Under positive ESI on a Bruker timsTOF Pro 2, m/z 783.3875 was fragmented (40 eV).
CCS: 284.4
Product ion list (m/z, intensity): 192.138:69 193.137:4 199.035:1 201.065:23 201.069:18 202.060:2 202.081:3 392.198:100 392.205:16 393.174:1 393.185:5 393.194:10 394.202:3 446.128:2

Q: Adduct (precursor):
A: [2M+H]+
Q: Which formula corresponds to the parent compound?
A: C23H25N3O3
Q: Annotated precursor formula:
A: C46H51N6O6+
Q: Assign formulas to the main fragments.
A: 392.198 C23H26N3O3+; 201.065 C11H9N2O2+; 192.138 C12H18NO+
Q: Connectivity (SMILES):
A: Cc1ccc(OC2CCN(C(=O)CCc3nc4ccccc4c(=O)[nH]3)CC2)cc1
Q: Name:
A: 2-{3-[4-(4-methylphenoxy)piperidin-1-yl]-3-oxopropyl}-3,4-dihydroquinazolin-4-one
